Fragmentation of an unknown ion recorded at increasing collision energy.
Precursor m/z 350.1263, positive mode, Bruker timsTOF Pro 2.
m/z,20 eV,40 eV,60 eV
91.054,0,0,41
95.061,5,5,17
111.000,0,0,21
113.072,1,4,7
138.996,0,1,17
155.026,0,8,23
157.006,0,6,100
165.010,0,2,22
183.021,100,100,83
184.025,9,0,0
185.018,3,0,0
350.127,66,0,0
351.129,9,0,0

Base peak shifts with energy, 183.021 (C9H8ClO2+) first, then 157.006 (C7H6ClO2+) at the top of the ramp.
1. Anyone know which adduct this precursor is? [M+H]+
2. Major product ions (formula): 183.021 C9H8ClO2+; 165.010 C9H6ClO+; 157.006 C7H6ClO2+; 155.026 C8H8ClO+; 138.996 C7H4ClO+; 111.000 C6H4Cl+; 95.061 C5H7N2+; 91.054 C7H7+
3. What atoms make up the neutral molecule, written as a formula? C17H20ClN3O3
4. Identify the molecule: (2S,3S)-N-[(8-chloro-2,3-dihydro-1,4-benzodioxin-6-yl)methyl]-2-(1-methyl-1H-pyrazol-5-yl)oxolan-3-amine
5. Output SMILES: Cn1nccc1C1OCCC1NCc1cc(Cl)c2c(c1)OCCO2
